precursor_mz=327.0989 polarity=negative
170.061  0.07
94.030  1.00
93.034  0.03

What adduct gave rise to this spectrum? [M-H]-. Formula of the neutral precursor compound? C17H16N2O5. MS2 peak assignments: 170.061 C11H8NO-, 94.030 C5H4NO-. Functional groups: carboxylic acid, amide, benzene ring, pyridine, morpholine. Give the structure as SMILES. O=C(O)C1CN(C(=O)c2ccc(Oc3cccnc3)cc2)CCO1. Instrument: Bruker timsTOF Pro 2. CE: 60 eV. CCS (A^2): 178.2.
